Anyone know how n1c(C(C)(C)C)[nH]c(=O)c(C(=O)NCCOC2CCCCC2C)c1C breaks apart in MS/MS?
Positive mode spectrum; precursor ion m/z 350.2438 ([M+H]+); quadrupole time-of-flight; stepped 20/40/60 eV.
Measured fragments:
**Big peaks [over 30%]** 193.0984, 236.1399, 254.1507
**Mid-size peaks [5 to 30%]** 84.0812, 110.0243, 112.0397, 125.1079, 153.0665, 192.1138, 211.1082, 350.2442
**Small peaks [up to 5%]** 97.1017
Ion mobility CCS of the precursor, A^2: 194.5
